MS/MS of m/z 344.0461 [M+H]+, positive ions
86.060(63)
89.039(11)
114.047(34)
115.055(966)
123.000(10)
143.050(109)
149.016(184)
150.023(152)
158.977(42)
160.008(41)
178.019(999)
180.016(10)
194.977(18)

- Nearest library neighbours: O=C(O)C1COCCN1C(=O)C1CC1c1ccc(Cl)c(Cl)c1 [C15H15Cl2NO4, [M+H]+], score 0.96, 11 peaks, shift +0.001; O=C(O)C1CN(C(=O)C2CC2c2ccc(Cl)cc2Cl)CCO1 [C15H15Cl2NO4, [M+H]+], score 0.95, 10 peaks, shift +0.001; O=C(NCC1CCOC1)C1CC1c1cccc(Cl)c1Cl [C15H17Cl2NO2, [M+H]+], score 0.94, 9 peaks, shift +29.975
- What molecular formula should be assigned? C15H15Cl2NO4
- Annotation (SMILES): O=C(O)C1COCCN1C(=O)C1CC1c1cccc(Cl)c1Cl
- Instrument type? Bruker timsTOF Pro 2
- Energy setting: 60 eV
- CCS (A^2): 173.8
